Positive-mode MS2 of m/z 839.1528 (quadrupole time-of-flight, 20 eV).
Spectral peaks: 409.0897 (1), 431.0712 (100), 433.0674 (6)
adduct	[2M+Na]+
formula	C18H20N2O5S2
